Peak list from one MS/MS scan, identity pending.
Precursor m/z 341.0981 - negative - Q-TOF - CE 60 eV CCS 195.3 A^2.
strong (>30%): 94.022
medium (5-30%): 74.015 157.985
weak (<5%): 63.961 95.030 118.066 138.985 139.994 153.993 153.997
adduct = [M-H]-
neutral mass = 342.1050
formula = C15H19FN2O4S
rdbe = 7
groups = carboxylic acid, tertiary amine, sulfonamide, benzene ring, piperidine, aryl fluoride
smiles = CN1CCC2(CC1)CCN2S(=O)(=O)c1ccc(C(=O)O)cc1F
